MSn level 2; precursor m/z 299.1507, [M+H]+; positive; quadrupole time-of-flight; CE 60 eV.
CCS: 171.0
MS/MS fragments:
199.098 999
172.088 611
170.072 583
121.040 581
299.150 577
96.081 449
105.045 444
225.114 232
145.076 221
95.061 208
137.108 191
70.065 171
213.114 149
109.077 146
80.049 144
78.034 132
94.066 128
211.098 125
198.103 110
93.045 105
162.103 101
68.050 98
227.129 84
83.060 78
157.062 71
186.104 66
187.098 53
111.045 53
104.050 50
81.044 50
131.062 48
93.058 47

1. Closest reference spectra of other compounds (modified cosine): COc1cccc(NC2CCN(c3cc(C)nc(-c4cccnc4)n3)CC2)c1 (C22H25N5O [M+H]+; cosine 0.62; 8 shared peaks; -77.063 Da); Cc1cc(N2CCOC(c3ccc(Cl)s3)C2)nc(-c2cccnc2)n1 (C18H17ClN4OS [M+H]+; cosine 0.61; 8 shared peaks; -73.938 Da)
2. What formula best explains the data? C16H18N4O2
3. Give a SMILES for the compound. c1(-c2nc(C)cc(N3CC4COCC(C3)O4)n2)cccnc1
4. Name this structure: 7-[6-methyl-2-(pyridin-3-yl)pyrimidin-4-yl]-3,9-dioxa-7-azabicyclo[3.3.1]nonane
